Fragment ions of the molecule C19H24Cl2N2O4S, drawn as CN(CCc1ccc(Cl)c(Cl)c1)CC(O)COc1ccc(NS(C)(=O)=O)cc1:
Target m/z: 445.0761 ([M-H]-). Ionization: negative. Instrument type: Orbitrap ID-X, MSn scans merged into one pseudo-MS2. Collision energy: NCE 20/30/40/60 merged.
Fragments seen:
over 30%	445.0747 [C19H23Cl2N2O4S-] / 185.0149 / 78.9857 [CH3O2S-] / 63.9623 [O2S-]
5 to 30%	169.9916 [C6H4NO3S-] / 106.0297 [C6H4NO-] / 78.0348 [C5H4N-]
